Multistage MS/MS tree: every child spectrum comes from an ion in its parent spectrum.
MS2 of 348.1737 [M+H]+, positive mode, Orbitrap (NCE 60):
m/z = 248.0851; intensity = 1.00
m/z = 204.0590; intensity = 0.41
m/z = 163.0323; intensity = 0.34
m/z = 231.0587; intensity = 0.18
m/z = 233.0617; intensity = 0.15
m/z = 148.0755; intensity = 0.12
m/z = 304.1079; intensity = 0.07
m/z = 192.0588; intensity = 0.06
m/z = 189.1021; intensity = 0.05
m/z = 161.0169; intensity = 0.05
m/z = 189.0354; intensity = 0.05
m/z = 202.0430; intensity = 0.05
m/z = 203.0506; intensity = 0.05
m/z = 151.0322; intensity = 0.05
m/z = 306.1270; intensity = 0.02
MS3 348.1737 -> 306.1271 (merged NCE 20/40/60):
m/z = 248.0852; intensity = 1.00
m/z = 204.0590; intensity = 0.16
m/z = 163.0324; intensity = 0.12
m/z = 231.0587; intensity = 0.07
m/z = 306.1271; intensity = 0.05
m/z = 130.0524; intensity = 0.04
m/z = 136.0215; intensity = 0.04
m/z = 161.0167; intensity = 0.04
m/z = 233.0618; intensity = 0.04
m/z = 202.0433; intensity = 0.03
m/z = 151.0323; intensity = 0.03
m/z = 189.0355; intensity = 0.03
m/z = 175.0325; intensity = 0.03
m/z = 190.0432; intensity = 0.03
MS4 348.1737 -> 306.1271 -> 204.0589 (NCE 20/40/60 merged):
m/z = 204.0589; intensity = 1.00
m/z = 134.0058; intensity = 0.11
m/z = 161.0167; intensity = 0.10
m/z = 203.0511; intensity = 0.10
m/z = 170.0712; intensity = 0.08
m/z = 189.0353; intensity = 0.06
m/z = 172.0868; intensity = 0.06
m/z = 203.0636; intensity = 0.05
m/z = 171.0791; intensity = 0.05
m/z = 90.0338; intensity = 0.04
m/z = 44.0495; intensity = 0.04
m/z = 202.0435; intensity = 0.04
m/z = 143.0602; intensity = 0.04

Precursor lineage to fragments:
C18H26N3O2S+ -(C3H6)-> C15H20N3O2S+ -(C5H10O2)-> C10H10N3S+
Predicted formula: C18H25N3O2S. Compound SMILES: CC(C)Sc1nc(N2CCOCC2)c2c(c1C#N)CC(C)(C)OC2.
